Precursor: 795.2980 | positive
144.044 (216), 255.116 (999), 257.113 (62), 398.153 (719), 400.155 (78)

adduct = [2M+H]+
formula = C21H23N3O3S
name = 3-[4-(4-methylbenzenesulfonyl)-1,4-diazepane-1-carbonyl]-1H-indole
smiles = Cc1ccc(S(=O)(=O)N2CCCN(C(=O)c3c[nH]c4ccccc34)CC2)cc1
instrument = Bruker timsTOF Pro 2
collision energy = stepped 20/40/60 eV
ccs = 280.2
